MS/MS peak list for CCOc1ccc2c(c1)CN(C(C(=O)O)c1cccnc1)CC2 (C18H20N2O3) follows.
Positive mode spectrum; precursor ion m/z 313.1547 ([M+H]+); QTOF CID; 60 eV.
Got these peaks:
77.040 15 C6H5+
80.050 66 C5H6N+
91.055 51 C7H7+
92.052 52
103.055 15 C8H7+
105.070 16 C8H9+
107.061 11 C6H7N2+
108.045 100 C6H6NO+
119.050 14 C8H7O+
120.058 85 C8H8O+
120.081 13 C8H10N+
121.065 49 C8H9O+
133.053 13 C8H7NO+
136.040 13 C7H6NO2+
148.078 55 C9H10NO+
176.108 20 C11H14NO+
